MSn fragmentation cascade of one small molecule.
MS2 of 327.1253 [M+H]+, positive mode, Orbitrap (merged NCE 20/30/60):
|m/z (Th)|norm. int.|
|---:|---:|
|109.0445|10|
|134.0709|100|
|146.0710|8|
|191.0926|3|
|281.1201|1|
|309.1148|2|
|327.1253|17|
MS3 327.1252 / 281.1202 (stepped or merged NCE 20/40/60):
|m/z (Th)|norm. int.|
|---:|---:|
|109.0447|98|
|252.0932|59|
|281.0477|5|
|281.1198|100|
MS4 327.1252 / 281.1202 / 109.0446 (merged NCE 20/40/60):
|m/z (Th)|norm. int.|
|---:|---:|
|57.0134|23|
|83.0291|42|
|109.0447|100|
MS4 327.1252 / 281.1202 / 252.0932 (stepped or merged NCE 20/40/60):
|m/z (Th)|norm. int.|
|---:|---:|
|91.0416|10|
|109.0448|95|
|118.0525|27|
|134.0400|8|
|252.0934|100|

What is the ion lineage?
C17H16FN4O2+, minus CH2O2 gives C16H14FN4+, minus C9H8N4 gives C7H6F+
C17H16FN4O2+, minus CH2O2 gives C16H14FN4+, minus CH3N gives C15H11FN3+
1. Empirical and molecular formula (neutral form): C17H15FN4O2
2. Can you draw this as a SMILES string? O=C(Cc1ccccc1F)NCC(=O)Nc1nc2ccccc2[nH]1
3. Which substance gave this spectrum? N-{[(1H-1,3-BENZODIAZOL-2-YL)CARBAMOYL]METHYL}-2-(2-FLUOROPHENYL)ACETAMIDE
